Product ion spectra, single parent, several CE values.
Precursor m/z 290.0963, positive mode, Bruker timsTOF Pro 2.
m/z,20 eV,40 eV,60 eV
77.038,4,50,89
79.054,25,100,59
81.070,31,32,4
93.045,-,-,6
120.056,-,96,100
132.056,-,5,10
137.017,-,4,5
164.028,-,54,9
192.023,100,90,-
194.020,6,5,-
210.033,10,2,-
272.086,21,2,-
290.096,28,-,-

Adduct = [M+H]+
Formula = C14H15N3O2S
Smiles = Cn1cc(-c2nc(C(=O)OC3(C4CC4)CC3)cs2)cn1
